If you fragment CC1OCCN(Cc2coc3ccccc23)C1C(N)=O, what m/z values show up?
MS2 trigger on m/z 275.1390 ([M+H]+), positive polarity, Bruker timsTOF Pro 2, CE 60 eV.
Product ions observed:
(77.040,68);
(102.047,8);
(103.055,94);
(131.050,100)
CCS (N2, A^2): 160.8
